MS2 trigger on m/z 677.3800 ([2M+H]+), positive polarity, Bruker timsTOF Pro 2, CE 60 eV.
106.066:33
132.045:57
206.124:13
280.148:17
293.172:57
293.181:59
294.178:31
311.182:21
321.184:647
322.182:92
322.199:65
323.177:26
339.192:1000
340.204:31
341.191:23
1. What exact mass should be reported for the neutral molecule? 338.1855
2. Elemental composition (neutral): C18H22N6O
3. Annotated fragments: 339.192 C18H23N6O+, 106.066 C7H8N+
4. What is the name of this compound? N-[3-(cyclohexylmethyl)-1H-pyrazol-5-yl]-1-methyl-1H-1,2,3-benzotriazole-6-carboxamide
5. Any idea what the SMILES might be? Cn1nnc2ccc(C(=O)Nc3cc(CC4CCCCC4)n[nH]3)cc21
